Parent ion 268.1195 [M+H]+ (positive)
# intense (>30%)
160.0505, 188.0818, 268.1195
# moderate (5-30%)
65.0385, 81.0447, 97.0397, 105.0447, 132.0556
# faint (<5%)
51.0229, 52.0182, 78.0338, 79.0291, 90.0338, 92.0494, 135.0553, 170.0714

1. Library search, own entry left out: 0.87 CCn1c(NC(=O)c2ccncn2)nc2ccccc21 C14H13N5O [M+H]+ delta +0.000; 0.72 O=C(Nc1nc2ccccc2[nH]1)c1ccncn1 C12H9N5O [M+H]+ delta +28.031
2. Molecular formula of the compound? C14H13N5O
3. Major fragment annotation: 188.0818 C10H10N3O+, 170.0714 C10H8N3+, 160.0505 C8H6N3O+, 132.0556 C7H6N3+, 81.0447 C4H5N2+
4. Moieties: amide, benzene ring, imidazole
5. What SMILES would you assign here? CCn1c(NC(=O)c2cnccn2)nc2ccccc21
6. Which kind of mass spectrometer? Orbitrap ID-X, MSn scans merged into one pseudo-MS2
7. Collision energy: NCE 15/20/40/45/60 merged
